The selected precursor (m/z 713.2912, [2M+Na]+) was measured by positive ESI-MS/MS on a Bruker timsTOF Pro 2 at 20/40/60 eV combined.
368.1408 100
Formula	C18H23N3O2S
